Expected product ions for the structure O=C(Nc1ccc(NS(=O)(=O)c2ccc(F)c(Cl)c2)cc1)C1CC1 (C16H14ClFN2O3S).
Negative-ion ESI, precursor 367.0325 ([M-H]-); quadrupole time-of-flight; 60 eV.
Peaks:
89.0026 (0.02)  105.0446 (0.03)  106.0531 (0.24)  107.0614 (0.05)  109.0088 (0.02)  128.9914 (1.00)  133.0410 (0.10)  144.9866 (0.03)  173.0721 (0.04)  174.0800 (0.06)  175.0873 (0.50)  192.9523 (0.52)  198.0600 (0.04)  225.0475 (0.02).
Collision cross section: 183.4
